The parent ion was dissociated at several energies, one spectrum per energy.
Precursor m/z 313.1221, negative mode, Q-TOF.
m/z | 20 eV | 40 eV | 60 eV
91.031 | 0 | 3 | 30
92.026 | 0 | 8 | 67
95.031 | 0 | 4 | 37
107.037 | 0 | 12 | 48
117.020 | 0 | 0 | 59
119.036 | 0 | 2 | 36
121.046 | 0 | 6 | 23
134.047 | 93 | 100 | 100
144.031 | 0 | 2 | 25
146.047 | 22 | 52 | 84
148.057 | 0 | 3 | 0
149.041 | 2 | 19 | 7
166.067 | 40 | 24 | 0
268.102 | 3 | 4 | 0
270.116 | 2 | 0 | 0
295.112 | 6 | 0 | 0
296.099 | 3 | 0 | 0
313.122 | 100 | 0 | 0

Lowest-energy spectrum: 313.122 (C15H14FN6O-) on top. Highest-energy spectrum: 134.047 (C5H4N5-) on top.
Precursor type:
[M-H]-
Can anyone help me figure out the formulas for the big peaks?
166.067 C9H9FNO-; 149.041 C9H6FO-; 146.047 C6H4N5-; 134.047 C5H4N5-; 121.046 C8H6F-; 119.036 C5H3N4-; 117.020 C5HN4-; 95.031 C6H4F-
Proposed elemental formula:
C15H15FN6O
Give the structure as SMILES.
Fc1ccc(CC(CNc2ncnc3[nH]ncc23)C(N)=O)cc1
Compound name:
2-[(4-fluorophenyl)methyl]-3-({1H-pyrazolo[3,4-d]pyrimidin-4-yl}amino)propanamide
